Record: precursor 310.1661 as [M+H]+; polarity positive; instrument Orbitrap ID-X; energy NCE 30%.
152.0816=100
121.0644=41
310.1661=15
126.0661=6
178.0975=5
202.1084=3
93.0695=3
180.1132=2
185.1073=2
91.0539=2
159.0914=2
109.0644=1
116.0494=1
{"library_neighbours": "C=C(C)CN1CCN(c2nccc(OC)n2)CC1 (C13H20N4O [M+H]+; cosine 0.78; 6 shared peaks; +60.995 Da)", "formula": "C17H19N5O", "smiles": "COc1ccnc(N2CCN(Cc3ccc(C#N)cc3)CC2)n1", "name": "4-{[4-(4-methoxypyrimidin-2-yl)piperazin-1-yl]methyl}benzonitrile"}
